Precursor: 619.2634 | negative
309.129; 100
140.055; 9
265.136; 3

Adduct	[2M-H]-
Formula	C15H22N2O3S
Fragments	140.055 C7H10NS-
Name	1-(2-tert-butyl-1,3-thiazole-5-amido)cyclohexane-1-carboxylic acid
Smiles	CC(C)(C)c1ncc(C(=O)NC2(C(=O)O)CCCCC2)s1
Instrument	Bruker timsTOF Pro 2
Collision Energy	40 eV
Ccs	253.0
